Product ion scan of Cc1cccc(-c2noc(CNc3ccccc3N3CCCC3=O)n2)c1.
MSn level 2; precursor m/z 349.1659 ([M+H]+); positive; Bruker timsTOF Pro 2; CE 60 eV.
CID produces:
m=119.0609;h=1.00 [C7H7N2+]  m=120.0685;h=0.43 [C7H8N2+]  m=130.0657;h=0.10 [C9H8N+]  m=131.0619;h=0.11 [C8H7N2+]  m=132.0689;h=0.13 [C8H8N2+]  m=133.0766;h=0.31 [C8H9N2+]  m=145.0767;h=0.15 [C9H9N2+]  m=146.0842;h=0.19 [C9H10N2+]
m=147.0916;h=0.10 [C9H11N2+]  m=161.1081;h=0.10 [C10H13N2+]  m=171.0924;h=0.15 [C11H11N2+]  m=189.1027;h=0.10 [C11H13N2O+]
CCS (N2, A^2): 180.6
